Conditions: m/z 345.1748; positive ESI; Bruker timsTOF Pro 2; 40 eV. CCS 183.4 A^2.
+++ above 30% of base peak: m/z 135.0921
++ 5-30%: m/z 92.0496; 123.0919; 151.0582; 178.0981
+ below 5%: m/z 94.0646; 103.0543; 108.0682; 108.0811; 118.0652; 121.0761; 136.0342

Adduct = [M+H]+
Candidate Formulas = C13H27F2N2O4P (-0.4 ppm), C18H24N4OS (+1.3 ppm), C11H25FN4O7 (-9.3 ppm); 50 CHNOPSFCl formulas within 10 ppm
Formula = C18H24N4OS
Precursor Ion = C18H25N4OS+
Smiles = CSCC(NC(=O)NCc1cccnc1N(C)C)c1ccccc1
